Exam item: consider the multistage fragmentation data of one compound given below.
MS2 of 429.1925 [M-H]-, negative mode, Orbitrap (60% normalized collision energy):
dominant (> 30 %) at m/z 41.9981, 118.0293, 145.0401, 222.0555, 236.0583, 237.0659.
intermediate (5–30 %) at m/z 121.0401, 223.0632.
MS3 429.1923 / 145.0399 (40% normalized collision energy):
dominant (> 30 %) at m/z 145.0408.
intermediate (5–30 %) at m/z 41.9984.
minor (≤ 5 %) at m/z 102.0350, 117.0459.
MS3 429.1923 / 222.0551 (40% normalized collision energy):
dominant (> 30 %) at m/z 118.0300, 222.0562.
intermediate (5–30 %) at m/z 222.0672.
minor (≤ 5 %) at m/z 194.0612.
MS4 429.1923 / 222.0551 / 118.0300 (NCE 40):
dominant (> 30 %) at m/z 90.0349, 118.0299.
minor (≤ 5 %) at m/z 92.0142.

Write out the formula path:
C25H25N4O3-, minus C17H20N2O2 gives C8H5N2O-
C25H25N4O3-, minus C11H17N3O gives C14H8NO2-, minus C7H4O gives C7H4NO-
Formula	C25H26N4O3
Smiles	CCCCCOc1ccc(C2Nc3ccccc3C(=O)N2NC(=O)c2ccncc2)cc1
